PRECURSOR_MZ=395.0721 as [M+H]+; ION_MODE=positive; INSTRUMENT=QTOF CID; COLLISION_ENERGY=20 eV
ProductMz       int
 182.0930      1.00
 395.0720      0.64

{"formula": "C16H19BrN4O3", "fragments": "182.0930 C8H12N3O2+", "smiles": "Cc1ccc(NC(=O)CN2CCCC(c3n[nH]c(=O)o3)C2)c(Br)c1"}
